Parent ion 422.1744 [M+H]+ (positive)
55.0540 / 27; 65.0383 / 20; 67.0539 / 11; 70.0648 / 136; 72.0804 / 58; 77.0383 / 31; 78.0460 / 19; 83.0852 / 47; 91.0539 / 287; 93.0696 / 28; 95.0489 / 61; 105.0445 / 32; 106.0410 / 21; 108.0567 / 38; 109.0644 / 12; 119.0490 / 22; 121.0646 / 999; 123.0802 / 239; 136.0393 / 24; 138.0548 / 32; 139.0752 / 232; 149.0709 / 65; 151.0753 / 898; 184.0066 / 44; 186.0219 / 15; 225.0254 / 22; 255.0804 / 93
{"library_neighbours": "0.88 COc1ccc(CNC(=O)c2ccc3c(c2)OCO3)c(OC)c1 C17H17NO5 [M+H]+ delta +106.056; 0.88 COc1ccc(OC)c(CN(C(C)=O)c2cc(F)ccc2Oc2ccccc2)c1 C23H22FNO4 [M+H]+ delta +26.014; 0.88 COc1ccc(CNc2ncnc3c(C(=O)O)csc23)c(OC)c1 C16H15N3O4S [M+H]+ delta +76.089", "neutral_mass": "421.1671", "candidate_formulas": "C20H27N3O5S (0.0 ppm), C23H23F4NO2 (+1.5 ppm), C13H30ClFN5O5P (+3.4 ppm), C11H28ClN7O8 (-4.0 ppm), C12H26ClF2N7O5 (+4.6 ppm); 74 CHNOPSFCl formulas within 5 ppm", "formula": "C20H27N3O5S", "smiles": "COc1ccc(OC)c(CNC(=O)c2[nH]c(C)c(S(=O)(=O)N3CCCC3)c2C)c1", "name": "N-[(2,5-DIMETHOXYPHENYL)METHYL]-3,5-DIMETHYL-4-(PYRROLIDINE-1-SULFONYL)-1H-PYRROLE-2-CARBOXAMIDE", "instrument": "Orbitrap ID-X", "collision_energy": "NCE 60%"}
